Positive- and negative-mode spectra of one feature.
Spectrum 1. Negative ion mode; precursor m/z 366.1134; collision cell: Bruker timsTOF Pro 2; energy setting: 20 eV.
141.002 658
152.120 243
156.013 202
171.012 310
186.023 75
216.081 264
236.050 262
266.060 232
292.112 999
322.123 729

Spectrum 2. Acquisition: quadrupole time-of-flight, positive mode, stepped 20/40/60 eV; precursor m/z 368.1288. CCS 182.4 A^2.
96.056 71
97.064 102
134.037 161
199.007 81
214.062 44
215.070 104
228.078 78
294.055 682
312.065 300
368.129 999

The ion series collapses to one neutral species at 367.1207 from 366.1134 as [M-H]-; 367.1215 from 368.1288 as [M+H]+.
1. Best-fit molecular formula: C16H21N3O5S
2. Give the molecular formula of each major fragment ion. from the [M+H]+ precursor, 312.065 C12H14N3O5S+; 294.055 C12H12N3O4S+; 199.007 C8H7O4S+; 134.037 C3H8N3OS+; 96.056 C4H6N3+
3. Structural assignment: N(c1cc(C)n(C(C)CC)n1)S(=O)(=O)c1ccc(OC)c(C(=O)O)c1
